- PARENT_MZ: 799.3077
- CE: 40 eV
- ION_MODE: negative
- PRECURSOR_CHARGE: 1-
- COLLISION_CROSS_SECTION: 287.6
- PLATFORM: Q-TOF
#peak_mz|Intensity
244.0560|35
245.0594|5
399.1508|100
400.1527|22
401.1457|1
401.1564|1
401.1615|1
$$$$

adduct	[2M-H]-
formula	C20H24N4O3S
fragments	244.0560 C12H10N3OS-
smiles	CC(CC1CCOC1)NC(=O)Nc1nc(-c2ccc3c(c2)CCC(=O)N3)cs1
